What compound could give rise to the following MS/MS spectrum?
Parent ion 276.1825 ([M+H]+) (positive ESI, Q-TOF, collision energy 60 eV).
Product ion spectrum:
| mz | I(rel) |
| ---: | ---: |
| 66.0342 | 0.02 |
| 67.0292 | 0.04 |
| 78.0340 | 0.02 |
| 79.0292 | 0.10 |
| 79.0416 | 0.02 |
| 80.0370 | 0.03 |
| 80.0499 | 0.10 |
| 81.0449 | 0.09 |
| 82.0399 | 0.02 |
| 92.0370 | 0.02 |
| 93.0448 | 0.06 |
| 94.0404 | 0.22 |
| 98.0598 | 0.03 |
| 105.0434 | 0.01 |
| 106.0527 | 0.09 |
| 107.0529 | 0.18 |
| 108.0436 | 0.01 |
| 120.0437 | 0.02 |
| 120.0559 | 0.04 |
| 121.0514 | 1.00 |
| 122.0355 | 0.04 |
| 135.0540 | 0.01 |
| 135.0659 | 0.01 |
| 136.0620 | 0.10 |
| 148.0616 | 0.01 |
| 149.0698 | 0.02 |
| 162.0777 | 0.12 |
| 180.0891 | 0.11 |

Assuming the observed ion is [M+H]+, M is 276.1825 - 1.0073 = 275.1752 Da.
At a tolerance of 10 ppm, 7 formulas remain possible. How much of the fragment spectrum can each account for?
C14H21N5O +2.2 ppm, 93%
C12H26N3O2P -3.8 ppm, 61%
C13H25NO5 +7.1 ppm, 57%
The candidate C14H21N5O wins on explained fragment intensity; error +2.2 ppm, RDBE 7.
Top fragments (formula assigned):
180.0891 C7H10N5O+, loss of C7H12
162.0777 C7H8N5+, loss of C7H14O
136.0620 C5H6N5+, loss of C9H16O
121.0514 C5H5N4+, loss of C9H17NO
80.0499 C5H6N+, loss of C9H16N4O
Interpreted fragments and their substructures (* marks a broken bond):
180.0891 *OCCNc1ccc2nncn2n1
162.0777 *CCNc1ccc2nncn2n1
136.0620 *Nc1ccc2nncn2n1
121.0514 *c1ccc2nncn2n1
This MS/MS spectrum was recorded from CC1CCCCC1OCCNc1ccc2nncn2n1, which has the formula C14H21N5O.
Isomers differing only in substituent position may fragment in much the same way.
